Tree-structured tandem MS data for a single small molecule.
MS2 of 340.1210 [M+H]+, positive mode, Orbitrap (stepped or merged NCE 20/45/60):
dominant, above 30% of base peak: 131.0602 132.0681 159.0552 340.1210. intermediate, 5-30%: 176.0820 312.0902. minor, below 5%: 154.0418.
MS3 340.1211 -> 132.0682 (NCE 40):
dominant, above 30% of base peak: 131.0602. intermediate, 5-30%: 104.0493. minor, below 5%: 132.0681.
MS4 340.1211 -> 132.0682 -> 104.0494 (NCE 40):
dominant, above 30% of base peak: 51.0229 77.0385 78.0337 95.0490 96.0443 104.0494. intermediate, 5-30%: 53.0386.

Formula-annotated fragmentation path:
C19H19ClN3O+ -(C11H11ClNO)-> C8H8N2+ -(CH2N)-> C7H6N+
{"formula": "C19H18ClN3O", "smiles": "O=C(Cc1c[nH]c2ncccc12)NC1(c2ccc(Cl)cc2)CCC1"}
